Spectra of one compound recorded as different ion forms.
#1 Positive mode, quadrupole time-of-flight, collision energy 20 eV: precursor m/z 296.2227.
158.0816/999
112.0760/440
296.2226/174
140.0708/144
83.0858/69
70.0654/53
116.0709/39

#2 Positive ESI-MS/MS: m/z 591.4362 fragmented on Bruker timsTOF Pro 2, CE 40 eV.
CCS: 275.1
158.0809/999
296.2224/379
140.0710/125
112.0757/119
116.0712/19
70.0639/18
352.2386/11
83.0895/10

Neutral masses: 295.2154 from 296.2227 as [M+H]+; 295.2145 from 591.4362 as [2M+H]+.
Formula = C17H29NO3
Fragments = from the [M+H]+ precursor, 158.0816 C7H12NO3+; 140.0708 C7H10NO2+; 112.0760 C6H10NO+; 83.0858 C6H11+; 70.0654 C4H8N+
Smiles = C1(C(=O)OC2CCC(C(C)(C)C)CC2)CCCN1C(C)=O
